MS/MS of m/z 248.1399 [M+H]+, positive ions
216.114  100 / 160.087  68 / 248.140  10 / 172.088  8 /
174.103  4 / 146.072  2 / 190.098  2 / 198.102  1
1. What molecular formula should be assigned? C13H17N3O2
2. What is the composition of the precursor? C13H18N3O2+
3. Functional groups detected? methoxy; nitrile; pyridine; morpholine
4. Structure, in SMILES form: COCC1CN(c2nc(C#N)ccc2C)CCO1
5. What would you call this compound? 6-[2-(methoxymethyl)morpholin-4-yl]-5-methylpyridine-2-carbonitrile
6. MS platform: Bruker timsTOF Pro 2
7. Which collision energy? 20 eV
8. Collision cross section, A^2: 150.2
